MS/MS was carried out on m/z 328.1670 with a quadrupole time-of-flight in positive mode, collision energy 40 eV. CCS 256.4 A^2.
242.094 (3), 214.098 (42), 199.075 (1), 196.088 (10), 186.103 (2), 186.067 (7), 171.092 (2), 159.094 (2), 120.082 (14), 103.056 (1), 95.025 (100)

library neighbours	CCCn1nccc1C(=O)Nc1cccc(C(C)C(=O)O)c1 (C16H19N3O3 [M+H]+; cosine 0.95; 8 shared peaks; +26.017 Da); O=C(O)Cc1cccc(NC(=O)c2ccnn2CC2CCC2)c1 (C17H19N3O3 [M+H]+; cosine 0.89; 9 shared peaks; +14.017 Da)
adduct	[M+H]+
neutral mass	327.1583
candidate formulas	C16H18FN7 (-3.2 ppm), C18H21N3O3 (+4.4 ppm), C23H21NO (-7.9 ppm); 35 CHNOPSFCl formulas within 10 ppm
formula	C18H21N3O3
fragments	214.098 C12H12N3O+; 196.088 C12H10N3+; 186.067 C10H8N3O+; 120.082 C8H10N+; 95.025 C4H3N2O+
groups	carboxylic acid, amide, benzene ring, pyrazole
smiles	CC(C(=O)O)c1cccc(NC(=O)c2ccnn2C2CCCC2)c1
